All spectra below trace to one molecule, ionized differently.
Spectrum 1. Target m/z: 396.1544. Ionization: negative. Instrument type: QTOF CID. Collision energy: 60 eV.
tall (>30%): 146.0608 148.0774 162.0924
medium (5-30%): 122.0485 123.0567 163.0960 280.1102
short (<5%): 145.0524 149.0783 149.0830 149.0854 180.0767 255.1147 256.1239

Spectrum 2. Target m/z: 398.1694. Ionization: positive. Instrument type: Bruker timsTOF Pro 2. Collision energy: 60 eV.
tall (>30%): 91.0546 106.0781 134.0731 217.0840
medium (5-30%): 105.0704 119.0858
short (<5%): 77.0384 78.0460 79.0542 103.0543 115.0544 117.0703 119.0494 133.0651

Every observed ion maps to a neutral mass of 397.1617 from 396.1544 as [M-H]-; 397.1621 from 398.1694 as [M+H]+.
{"formula": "C19H22F3N3O3", "fragments": "from the [M-H]- precursor, 162.0924 C10H12NO-; 123.0567 C6H7N2O-; 122.0485 C6H6N2O-", "smiles": "C(Oc1c(C)cc(CN(C)C(=O)c2nc(C)c(C)[nH]c2=O)cc1C)C(F)(F)F"}
